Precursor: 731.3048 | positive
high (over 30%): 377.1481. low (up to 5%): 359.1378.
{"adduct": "[2M+Na]+", "formula": "C20H22N2O4", "fragments": "377.1481 C20H22N2NaO4+", "instrument": "Bruker timsTOF Pro 2", "collision_energy": "stepped 20/40/60 eV", "ccs": "267.3"}
